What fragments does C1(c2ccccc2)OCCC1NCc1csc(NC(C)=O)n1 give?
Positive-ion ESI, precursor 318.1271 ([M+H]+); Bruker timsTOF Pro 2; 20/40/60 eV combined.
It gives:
over 30%: 91.0550 [C7H7+], 113.0176 [C4H5N2S+], 155.0282 [C6H7N2OS+], 245.0749 [C13H13N2OS+]
5 to 30%: 86.0063 [C3H4NS+], 128.0629 [C10H8+], 147.0815 [C10H11O+], 203.0647 [C11H11N2S+], 288.1170 [C15H18N3OS+], 300.1174 [C16H18N3OS+], 318.1278 [C16H20N3O2S+]
up to 5%: 70.9957, 117.0707 [C9H9+], 129.0702 [C10H9+], 146.0974 [C10H12N+], 233.0752 [C12H13N2OS+]
CCS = 174.5
